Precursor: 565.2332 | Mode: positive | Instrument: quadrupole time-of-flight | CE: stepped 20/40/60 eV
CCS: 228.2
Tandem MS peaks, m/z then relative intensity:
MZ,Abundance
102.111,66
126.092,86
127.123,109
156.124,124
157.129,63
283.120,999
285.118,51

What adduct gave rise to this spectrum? [2M+H]+
Suggest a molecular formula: C14H19ClN2O2
Peak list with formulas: 283.120 C14H20ClN2O2+, 156.124 C8H16N2O+, 127.123 C7H15N2+
Resolved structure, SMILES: CC(Oc1ccccc1Cl)C(=O)N1CCC(CN)C1
